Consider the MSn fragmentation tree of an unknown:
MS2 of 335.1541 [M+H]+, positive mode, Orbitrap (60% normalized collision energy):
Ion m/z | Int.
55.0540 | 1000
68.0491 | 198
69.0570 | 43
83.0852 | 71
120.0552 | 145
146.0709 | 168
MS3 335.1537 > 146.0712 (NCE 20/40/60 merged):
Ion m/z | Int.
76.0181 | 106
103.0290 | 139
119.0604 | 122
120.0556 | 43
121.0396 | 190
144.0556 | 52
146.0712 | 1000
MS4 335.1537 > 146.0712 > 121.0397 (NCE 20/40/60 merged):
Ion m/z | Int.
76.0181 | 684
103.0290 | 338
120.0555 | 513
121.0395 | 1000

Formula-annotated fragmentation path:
C16H23N4O2S+ -(C8H15NO2S)-> C8H8N3+
formula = C16H22N4O2S
smiles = N#Cc1ccnc(N2CCN(S(=O)(=O)CC3CCCC3)CC2)c1
